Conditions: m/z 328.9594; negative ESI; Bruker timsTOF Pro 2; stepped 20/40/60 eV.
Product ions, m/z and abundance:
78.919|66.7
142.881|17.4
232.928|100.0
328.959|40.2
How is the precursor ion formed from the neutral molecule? [M-H]-
What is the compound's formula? C11H11BrN2O3S
Write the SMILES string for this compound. Cc1ccc(Br)c(S(=O)(=O)Nc2cc(C)on2)c1
